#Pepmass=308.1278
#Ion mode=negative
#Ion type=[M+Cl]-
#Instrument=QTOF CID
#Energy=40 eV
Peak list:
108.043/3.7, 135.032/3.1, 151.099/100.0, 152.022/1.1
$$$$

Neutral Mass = 273.1590
Candidate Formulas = C14H19N5O (-2.1 ppm), C9H19F4N5 (+2.7 ppm), C14H24FNOS (+7.8 ppm), C12H24N3O2P (-8.1 ppm); 9 CHNOPSFCl formulas within 10 ppm
Formula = C14H19N5O
Groups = tertiary amine; piperidine
Name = 1-[(5-cyclopropyl-1,2-oxazol-4-yl)methyl]-2-(1H-1,2,4-triazol-3-yl)piperidine
Smiles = c1nc(C2CCCCN2Cc2cnoc2C2CC2)n[nH]1
